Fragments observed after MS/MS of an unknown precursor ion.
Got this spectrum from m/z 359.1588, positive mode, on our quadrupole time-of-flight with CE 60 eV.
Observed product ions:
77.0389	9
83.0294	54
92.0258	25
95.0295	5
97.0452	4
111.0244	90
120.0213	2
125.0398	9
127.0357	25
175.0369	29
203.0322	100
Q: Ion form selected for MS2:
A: [M+H]+
Q: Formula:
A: C17H21F3N2O3
Q: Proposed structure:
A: NC(=O)CCC1CCN(C(=O)c2ccc(OCC(F)(F)F)cc2)CC1
